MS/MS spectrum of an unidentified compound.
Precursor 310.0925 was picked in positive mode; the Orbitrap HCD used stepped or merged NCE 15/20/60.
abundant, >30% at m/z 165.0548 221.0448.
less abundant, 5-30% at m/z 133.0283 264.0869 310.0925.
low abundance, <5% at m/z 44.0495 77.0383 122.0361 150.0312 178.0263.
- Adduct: [M+H]+
- Assignment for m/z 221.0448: C11H9O5+
- Which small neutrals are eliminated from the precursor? CH2O2 (formic acid (or H2O + CO)) to 264.0869
- Indicative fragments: 77.0383 = phenyl
- Determine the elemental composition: C14H15NO7
- Any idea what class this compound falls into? 1-benzopyrans
- Putative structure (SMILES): COc1c(O)c(C)cc2oc(NC(C)C(=O)O)c(O)c(=O)c12
